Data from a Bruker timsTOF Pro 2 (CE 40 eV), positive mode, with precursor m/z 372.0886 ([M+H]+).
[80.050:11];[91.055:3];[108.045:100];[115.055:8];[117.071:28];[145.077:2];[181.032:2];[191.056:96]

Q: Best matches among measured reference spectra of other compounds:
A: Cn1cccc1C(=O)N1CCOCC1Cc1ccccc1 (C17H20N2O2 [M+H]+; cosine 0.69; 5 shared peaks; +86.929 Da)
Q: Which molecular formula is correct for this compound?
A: C17H16F3NO3S
Q: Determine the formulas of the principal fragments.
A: 115.055 C9H7+, 80.050 C5H6N+
Q: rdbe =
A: 9
Q: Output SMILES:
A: O=S(=O)(Nc1ccccc1OCC(F)(F)F)c1ccc2c(c1)CCC2
